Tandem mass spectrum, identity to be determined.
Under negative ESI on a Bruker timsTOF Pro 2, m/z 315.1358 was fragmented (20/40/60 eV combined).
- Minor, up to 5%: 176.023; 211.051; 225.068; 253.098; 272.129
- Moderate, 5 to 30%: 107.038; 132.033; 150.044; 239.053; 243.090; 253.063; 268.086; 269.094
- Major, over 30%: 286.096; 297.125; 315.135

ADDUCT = [M-H]-
FORMULA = C17H20N2O4
SMILES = CCCc1occc1C(=O)Nc1ccc(OCC)cc1C(N)=O
